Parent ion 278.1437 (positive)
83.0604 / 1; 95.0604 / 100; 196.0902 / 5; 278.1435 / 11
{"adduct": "[M+H]+", "candidate_formulas": "C13H19N5S (+1.1 ppm), C11H21FN3O2P (+3.2 ppm), C10H17F2N5O2 (+5.0 ppm), C13H16FN5O (+9.1 ppm), C15H17F2N3 (-9.5 ppm); 13 CHNOPSFCl formulas within 10 ppm", "formula": "C13H19N5S", "fragments": "196.0902 C9H14N3S+; 95.0604 C5H7N2+", "smiles": "Cn1cc(CNc2nnc(CC3CCCC3)s2)cn1", "name": "5-(cyclopentylmethyl)-N-[(1-methyl-1H-pyrazol-4-yl)methyl]-1,3,4-thiadiazol-2-amine", "instrument": "Bruker timsTOF Pro 2", "collision_energy": "20 eV", "ccs": "169.8"}
